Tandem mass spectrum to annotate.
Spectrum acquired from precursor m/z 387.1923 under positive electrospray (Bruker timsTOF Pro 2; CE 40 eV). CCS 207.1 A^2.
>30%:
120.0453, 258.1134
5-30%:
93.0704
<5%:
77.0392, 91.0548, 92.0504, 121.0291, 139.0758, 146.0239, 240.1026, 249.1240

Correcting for [M+H]+, the parent compound comes out at 387.1923 - 1.0073 = 386.1850 Da.
Taking C21H26N2O5 from the 85 candidates at 10 ppm (+2.2 ppm error, RDBE 10).
Sub-formulas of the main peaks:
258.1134 C15H16NO3+, loss of C6H11NO2
249.1240 C13H17N2O3+, loss of C8H10O2
120.0453 C7H6NO+, loss of C14H21NO4
93.0704 C7H9+, loss of C14H18N2O5
91.0548 C7H7+, loss of C14H20N2O5
With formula C21H26N2O5, the structure that explains the spectrum is C1COCCC12CC2C(=O)Nc1ccc(C(=O)N2CCC(C(=O)O)CC2)cc1.
